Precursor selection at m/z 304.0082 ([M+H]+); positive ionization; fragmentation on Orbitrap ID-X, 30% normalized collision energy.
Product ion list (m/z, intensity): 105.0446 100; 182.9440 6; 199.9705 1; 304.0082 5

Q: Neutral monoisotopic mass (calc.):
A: 303.0007
Q: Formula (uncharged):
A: C13H10BrN3O
Q: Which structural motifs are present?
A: amide; benzene ring; pyridine; aryl bromide
Q: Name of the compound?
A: 2-bromo-N'-[(E)-pyridin-4-ylmethylidene]benzohydrazide
Q: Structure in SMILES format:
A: O=C(NN=Cc1ccncc1)c1ccccc1Br
